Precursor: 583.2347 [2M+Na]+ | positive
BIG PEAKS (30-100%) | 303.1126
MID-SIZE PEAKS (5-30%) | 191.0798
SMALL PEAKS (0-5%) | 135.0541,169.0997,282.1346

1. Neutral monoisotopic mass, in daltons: 280.1223
2. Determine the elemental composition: C14H17FN2O3
3. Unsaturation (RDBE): 7
4. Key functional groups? lactam; benzene ring; piperazine; aryl fluoride
5. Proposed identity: 1-ethyl-4-[2-(4-fluorophenoxy)ethyl]piperazine-2,3-dione
6. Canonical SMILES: CCN1CCN(CCOc2ccc(F)cc2)C(=O)C1=O
7. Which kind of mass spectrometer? Bruker timsTOF Pro 2
8. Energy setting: 60 eV
9. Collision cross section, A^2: 239.2
